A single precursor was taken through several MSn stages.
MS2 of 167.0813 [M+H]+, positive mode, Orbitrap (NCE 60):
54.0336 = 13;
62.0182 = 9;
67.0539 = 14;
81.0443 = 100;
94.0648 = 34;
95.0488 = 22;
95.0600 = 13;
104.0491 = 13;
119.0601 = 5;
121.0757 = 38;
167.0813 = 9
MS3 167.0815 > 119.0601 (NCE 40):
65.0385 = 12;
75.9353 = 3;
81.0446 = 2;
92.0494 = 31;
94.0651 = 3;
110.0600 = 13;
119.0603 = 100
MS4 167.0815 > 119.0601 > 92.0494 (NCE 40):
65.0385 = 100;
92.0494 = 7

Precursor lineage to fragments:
C8H11N2O2+ -(CH4O2)-> C7H7N2+ -(CHN)-> C6H6N+
formula: C8H10N2O2
smiles: O=C(O)C1CCn2cncc2C1
